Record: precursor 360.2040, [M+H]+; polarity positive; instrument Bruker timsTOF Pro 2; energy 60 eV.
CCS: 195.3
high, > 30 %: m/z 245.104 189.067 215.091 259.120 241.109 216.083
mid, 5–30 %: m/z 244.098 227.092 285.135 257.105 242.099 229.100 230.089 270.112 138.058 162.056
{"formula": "C18H25N5O3", "smiles": "COc1ccc(Nc2cc(N3CCN(CCO)CC3)ncn2)c(OC)c1"}
